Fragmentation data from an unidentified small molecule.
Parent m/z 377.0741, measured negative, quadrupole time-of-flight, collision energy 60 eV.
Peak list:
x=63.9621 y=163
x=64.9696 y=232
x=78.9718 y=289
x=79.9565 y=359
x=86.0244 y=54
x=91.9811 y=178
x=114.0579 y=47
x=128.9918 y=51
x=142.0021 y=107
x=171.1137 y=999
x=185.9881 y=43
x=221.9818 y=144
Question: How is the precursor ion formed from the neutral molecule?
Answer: [M-H]-
Question: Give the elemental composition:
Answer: C15H20ClFN2O4S
Question: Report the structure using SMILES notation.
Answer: c1(F)ccc(CS(=O)(=O)N2CCC(N(C)CC(=O)O)CC2)cc1Cl
